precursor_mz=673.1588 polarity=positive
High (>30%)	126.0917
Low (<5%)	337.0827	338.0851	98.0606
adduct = [2M+H]+
formula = C13H15F3N2O3S
precursor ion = C26H31F6N4O6S2+
fragments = 126.0917 C7H12NO+
rdbe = 6
smiles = CC(CN1CCCC1=O)NS(=O)(=O)c1cc(F)c(F)cc1F
instrument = Bruker timsTOF Pro 2
collision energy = 60 eV
ccs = 227.6
